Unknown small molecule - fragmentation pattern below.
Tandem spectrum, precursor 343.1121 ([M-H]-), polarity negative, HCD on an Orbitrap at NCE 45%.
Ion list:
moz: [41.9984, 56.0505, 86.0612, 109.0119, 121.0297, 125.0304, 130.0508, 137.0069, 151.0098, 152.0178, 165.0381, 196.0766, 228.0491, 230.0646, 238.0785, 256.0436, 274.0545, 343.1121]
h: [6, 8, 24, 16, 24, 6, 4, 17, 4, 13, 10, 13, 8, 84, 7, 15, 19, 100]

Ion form [M-H]-; neutral M computed as 343.1121 + 1.0073 = 344.1194.
Candidates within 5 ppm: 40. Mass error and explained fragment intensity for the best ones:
C18H20N2O3S -0.3 ppm, 100%
C9H22FN6O3PS -0.6 ppm, 100%
C13H21ClN6OS +2.2 ppm, 91%
C12H21N6O2PS +2.7 ppm, 99%
C11H17FN8O2S +4.2 ppm, 92%
Coverage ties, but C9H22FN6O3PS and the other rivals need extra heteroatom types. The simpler C18H20N2O3S is right (-0.3 ppm; RDBE 10).
Key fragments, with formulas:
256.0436 C14H10NO2S-, loss of morpholine (C4H9NO)
230.0646 C13H12NOS-, loss of C5H7NO2
165.0381 C9H9OS-, loss of C9H10N2O2
152.0178 C7H6NOS-, loss of C11H13NO2
137.0069 C7H5OS-, loss of C11H14N2O2
109.0119 C6H5S-, loss of C12H14N2O3
86.0612 C4H8NO-, loss of C14H11NO2S
The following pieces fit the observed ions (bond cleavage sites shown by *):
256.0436 *C(=O)c1c(NC(=O)c2ccccc2)sc(C)c1C
230.0646 *c1c(NC(=O)c2ccccc2)sc(C)c1C
137.0069 *C(=O)c1c(*)sc(C)c1C
109.0119 *c1sc(C)c(C)c1*
Match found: C18H20N2O3S / Cc1sc(NC(=O)c2ccccc2)c(C(=O)N2CCOCC2)c1C
